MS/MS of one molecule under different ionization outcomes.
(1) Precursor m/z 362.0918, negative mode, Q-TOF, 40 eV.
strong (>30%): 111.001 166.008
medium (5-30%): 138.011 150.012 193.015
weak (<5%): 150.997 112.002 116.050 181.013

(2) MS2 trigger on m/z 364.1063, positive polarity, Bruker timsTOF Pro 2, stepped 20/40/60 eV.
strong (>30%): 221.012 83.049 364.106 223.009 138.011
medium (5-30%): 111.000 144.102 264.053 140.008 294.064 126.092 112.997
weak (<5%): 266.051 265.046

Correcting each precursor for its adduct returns 363.0991 from 362.0918 as [M-H]-, 363.0990 from 364.1063 as [M+H]+.
- Formula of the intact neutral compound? C17H18ClN3O4
- What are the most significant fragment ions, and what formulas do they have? from the [M+H]+ precursor, 264.053 C12H11ClN3O2+; 221.012 C10H6ClN2O2+; 144.102 C7H14NO2+; 111.000 C6H4Cl+; 83.049 C5H7O+
- Substance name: 1-(4-chlorophenyl)-3-{2,6-dioxa-9-azaspiro[4.5]decane-9-carbonyl}-1H-pyrazol-4-ol
- Structure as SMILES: O=C(c1nn(-c2ccc(Cl)cc2)cc1O)N1CCOC2(CCOC2)C1
